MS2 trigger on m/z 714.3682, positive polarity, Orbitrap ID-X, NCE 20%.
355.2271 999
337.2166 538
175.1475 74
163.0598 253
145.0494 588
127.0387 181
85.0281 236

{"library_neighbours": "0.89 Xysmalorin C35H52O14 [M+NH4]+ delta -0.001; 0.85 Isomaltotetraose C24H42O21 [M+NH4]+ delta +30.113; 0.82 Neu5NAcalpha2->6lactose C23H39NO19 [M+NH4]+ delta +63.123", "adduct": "[M+NH4]+", "formula": "C35H52O14", "precursor_ion": "C35H56NO14+", "groups": "lactone, alcohol, glycoside, steroid-type tetracycle", "smiles": "C12CC=C3CC(OC4OC(CO)C(O)C(OC5OC(CO)C(O)C(O)C5O)C4O)CCC3(C)C1CCC1(C)C(=C3COC(=O)C3)CCC21O"}
